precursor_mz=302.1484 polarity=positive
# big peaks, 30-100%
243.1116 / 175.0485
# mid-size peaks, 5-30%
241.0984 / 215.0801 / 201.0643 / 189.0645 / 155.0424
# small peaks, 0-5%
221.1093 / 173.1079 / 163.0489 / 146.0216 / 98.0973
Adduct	[M+H]+
Neutral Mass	301.1402
Formula	C14H18F3N3O
Fragments	243.1116 C12H14F3N2+, 215.0801 C10H10F3N2+, 201.0643 C9H8F3N2+, 189.0645 C8H8F3N2+, 175.0485 C7H6F3N2+
Smiles	CC(=O)NCC1CCN(c2cccc(C(F)(F)F)n2)CC1
Name	N-({1-[6-(trifluoromethyl)pyridin-2-yl]piperidin-4-yl}methyl)acetamide
Instrument	Bruker timsTOF Pro 2
Collision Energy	40 eV
Ccs	159.7
